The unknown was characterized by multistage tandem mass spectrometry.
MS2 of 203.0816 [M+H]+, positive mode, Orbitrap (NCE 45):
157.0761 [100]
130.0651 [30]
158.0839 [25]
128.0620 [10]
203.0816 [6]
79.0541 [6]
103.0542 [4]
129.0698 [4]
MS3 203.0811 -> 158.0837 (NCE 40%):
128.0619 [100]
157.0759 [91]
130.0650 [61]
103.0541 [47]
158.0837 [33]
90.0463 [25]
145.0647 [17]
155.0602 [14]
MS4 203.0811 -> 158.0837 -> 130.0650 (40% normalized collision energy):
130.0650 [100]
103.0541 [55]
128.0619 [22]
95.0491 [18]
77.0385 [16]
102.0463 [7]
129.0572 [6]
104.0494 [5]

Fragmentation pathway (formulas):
C11H11N2O2+ -(CHO2)-> C10H10N2+ -(CH2N)-> C9H8N+
Q: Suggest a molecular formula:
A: C11H10N2O2
Q: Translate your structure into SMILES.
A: c1cnn(-c2ccc(CC(=O)O)cc2)c1
